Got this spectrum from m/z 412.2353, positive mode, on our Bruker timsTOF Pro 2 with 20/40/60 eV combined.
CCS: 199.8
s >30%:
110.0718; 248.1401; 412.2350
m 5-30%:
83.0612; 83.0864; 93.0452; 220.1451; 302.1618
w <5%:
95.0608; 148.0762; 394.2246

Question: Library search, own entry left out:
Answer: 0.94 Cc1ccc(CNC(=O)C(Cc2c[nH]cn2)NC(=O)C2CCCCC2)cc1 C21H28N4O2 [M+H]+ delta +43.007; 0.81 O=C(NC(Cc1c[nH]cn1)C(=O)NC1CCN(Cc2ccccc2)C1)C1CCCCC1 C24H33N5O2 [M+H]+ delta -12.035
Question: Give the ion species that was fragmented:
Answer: [M+H]+
Question: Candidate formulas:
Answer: C22H29N5O3 (+2.4 ppm), C19H33ClF3N3O (+3.9 ppm), C16H34ClN5O5 (+7.7 ppm); 57 CHNOPSFCl formulas within 10 ppm
Question: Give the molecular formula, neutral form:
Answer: C22H29N5O3
Question: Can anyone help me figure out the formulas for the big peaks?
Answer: 248.1401 C13H18N3O2+, 220.1451 C12H18N3O+, 110.0718 C5H8N3+
Question: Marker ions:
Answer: 110.0718 = histidine immonium
Question: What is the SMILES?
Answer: CNC(=O)c1cccc(CNC(=O)C(Cc2c[nH]cn2)NC(=O)C2CCCCC2)c1
Question: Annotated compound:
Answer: 3-{[(2S)-2-(cyclohexylformamido)-3-(1H-imidazol-4-yl)propanamido]methyl}-N-methylbenzamide
